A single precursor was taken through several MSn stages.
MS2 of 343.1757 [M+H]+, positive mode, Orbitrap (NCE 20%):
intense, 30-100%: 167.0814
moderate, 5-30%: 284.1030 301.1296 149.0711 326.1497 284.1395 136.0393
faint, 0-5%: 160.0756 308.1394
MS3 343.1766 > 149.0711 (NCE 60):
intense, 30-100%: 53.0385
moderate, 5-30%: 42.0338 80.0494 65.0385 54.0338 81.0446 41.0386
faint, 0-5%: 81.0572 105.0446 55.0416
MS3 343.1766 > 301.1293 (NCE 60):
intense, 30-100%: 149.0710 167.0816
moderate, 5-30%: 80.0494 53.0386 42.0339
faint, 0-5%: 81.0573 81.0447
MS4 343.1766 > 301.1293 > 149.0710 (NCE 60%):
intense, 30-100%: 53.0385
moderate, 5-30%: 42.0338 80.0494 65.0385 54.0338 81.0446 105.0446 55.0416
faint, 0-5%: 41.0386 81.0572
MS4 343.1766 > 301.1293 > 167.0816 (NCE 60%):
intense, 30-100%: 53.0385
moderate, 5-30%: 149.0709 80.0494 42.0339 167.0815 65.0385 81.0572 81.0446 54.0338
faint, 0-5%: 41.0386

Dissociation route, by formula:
C18H23N4O3+ -(C10H14N2O2)-> C8H9N2O+
C18H23N4O3+ -(C3H6)-> C15H17N4O3+ -(C7H8N2O2)-> C8H9N2O+
Question: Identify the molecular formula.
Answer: C18H22N4O3
Question: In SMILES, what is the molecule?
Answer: CC(C)Oc1ccc(NC(=O)c2cc(C3CC3)n(C)n2)cc1C(N)=O
